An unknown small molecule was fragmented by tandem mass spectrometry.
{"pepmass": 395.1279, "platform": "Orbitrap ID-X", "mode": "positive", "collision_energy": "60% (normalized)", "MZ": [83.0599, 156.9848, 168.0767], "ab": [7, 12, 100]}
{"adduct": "[M+H]+", "formula": "C18H20ClFN4O3", "smiles": "Cn1cc(N2CCC(NC(=O)c3cc(F)cc(Cl)c3)CC2)c(=O)n(C)c1=O"}
